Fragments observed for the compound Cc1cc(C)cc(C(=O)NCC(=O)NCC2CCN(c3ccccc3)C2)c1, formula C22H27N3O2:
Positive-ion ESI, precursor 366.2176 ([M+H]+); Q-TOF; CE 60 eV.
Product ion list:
strong [> 30 %] at m/z 105.070	133.065.
medium [5–30 %] at m/z 77.039	79.054	103.054.
weak [≤ 5 %] at m/z 158.097	160.112.
